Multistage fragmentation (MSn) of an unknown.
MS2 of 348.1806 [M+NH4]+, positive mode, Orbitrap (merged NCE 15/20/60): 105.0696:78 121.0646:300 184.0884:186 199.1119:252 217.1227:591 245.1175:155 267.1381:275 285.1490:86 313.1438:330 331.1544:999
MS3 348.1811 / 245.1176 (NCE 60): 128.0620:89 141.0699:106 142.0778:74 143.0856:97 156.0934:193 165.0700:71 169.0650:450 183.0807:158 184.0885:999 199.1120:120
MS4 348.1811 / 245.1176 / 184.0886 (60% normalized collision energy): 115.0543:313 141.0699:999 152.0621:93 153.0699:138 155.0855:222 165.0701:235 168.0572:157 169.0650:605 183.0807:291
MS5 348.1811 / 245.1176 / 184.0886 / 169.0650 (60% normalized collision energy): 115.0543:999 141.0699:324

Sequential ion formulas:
C19H26NO5+, minus C4H9NO2 gives C15H17O3+, minus C2H5O2 gives C13H12O+, minus CH3 gives C12H9O+
Anyone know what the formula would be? C19H22O5
What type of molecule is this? Prenol lipids / Terpene lactones
Biosynthetic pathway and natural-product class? Terpenoids / Diterpenoids
Structural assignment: CC1=CC(=O)CC2C1(O)CCC(C)C21CC(c2ccoc2)OC1=O
Substance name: 5'-(furan-3-yl)-4a-hydroxy-4,7-dimethylspiro[5,6,7,8a-tetrahydro-1H-naphthalene-8,3'-oxolane]-2,2'-dione
Source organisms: Croton schiedeanus
